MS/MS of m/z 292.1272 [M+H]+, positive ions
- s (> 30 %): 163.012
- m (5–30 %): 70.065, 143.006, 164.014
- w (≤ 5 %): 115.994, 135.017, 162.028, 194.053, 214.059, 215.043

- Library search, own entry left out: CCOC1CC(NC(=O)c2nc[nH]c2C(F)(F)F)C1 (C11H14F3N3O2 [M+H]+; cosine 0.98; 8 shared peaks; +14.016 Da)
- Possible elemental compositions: C12H16F3N3O2 (+1.6 ppm), C15H18FN3S (-2.1 ppm), C10H13N9O2 (+2.4 ppm), C12H19F2N3OS (-6.1 ppm); 24 CHNOPSFCl formulas within 10 ppm
- Write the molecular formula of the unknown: C12H16F3N3O2
- What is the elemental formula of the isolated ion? C12H17F3N3O2+
- SMILES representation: C1(NC(=O)c2nc[nH]c2C(F)(F)F)CC(OC(C)C)C1
- Which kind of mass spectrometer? Bruker timsTOF Pro 2
- CE: 40 eV
- Collision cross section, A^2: 157.8
